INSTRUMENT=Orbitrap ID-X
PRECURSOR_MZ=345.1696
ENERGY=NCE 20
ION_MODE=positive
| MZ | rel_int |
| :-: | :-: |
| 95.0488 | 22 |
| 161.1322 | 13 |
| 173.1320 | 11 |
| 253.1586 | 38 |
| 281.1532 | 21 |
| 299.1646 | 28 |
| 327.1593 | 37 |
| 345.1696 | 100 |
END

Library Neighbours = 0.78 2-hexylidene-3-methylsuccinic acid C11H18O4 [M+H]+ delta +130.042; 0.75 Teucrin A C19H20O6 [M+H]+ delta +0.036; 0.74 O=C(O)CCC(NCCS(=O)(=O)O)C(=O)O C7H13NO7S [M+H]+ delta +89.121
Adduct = [M+H-H2O]+
Candidate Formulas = C20H26O6 (-0.1 ppm), C16H22F4N4O (-0.2 ppm), C14H27FN6S2 (+1.7 ppm), C21H22N4O2 (-3.8 ppm); 34 CHNOPSFCl formulas within 5 ppm
Formula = C20H26O6
Neutral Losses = H2O (water) to 327.1593; CH2O2 (formic acid (or H2O + CO)) to 299.1646
Np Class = Terpenoids / Diterpenoids / Colensane and Clerodane diterpenoids
Groups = lactone, alcohol, furan
Smiles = CC1CC(O)C23COC(O)C2CCCC3C12CC(c1ccoc1)OC2=O
Name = Teukotschyn
